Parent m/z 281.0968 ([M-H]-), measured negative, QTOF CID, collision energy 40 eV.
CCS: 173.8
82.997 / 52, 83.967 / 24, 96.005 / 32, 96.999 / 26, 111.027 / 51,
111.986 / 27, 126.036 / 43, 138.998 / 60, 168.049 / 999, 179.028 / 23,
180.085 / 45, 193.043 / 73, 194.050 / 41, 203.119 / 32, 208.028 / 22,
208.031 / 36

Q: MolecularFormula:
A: C13H18N2O3S
Q: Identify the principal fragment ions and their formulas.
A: 208.031 C9H8N2O2S-, 193.043 C9H9N2OS-, 168.049 C8H10NOS-, 138.998 C5H3N2OS-, 111.027 C6H7S-, 96.005 C5H4S-
Q: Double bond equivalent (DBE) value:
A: 6
Q: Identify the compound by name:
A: 2-[N-(cyclopropylmethyl)-1-[2-(propan-2-yl)-1,3-thiazol-4-yl]formamido]acetic acid
Q: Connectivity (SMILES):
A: C(C)(C)c1nc(C(=O)N(CC(=O)O)CC2CC2)cs1
